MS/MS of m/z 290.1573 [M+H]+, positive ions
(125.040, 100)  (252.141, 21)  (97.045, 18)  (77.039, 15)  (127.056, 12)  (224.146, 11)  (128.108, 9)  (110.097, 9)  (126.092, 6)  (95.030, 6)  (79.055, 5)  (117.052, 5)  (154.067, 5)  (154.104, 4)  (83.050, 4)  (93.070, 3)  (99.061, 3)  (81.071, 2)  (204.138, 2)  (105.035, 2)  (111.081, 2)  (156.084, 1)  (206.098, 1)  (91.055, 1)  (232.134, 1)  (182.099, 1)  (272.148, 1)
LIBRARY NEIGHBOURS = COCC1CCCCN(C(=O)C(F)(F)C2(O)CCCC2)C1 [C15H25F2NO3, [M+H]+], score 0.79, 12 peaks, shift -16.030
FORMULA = C14H21F2NO3
FRAGMENTS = 128.108 C7H14NO+, 126.092 C7H12NO+, 117.052 C6H7F2+, 110.097 C7H12N+, 95.030 C3H5F2O+, 83.050 C5H7O+
GROUPS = amide, alcohol, piperidine
SMILES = O=C(N1CCC2OCCC2C1)C(F)(F)C1(O)CCCC1
NAME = 1-[(3aS,7aR)-octahydrofuro[3,2-c]pyridin-5-yl]-2,2-difluoro-2-(1-hydroxycyclopentyl)ethan-1-one
INSTRUMENT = Bruker timsTOF Pro 2
COLLISION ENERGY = 40 eV
CCS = 159.7
